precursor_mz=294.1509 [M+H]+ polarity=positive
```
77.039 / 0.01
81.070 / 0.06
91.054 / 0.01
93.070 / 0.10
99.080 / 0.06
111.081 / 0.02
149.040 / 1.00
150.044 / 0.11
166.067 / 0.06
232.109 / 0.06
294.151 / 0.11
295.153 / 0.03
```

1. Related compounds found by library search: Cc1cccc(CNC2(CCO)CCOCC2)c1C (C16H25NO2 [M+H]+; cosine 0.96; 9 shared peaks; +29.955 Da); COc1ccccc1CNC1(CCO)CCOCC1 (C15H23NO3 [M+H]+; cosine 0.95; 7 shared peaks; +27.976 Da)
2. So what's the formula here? C16H20FNO3
3. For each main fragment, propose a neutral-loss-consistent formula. 232.109 C14H16O3+; 166.067 C9H9FNO+; 149.040 C9H6FO+; 99.080 C6H11O+; 93.070 C7H9+; 81.070 C6H9+
4. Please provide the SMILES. OCCC1(NCc2cc3cc(F)ccc3o2)CCOCC1
5. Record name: 2-(4-{[(5-fluoro-1-benzofuran-2-yl)methyl]amino}oxan-4-yl)ethan-1-ol
6. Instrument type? Bruker timsTOF Pro 2
7. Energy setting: 20 eV
8. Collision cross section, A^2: 169.6
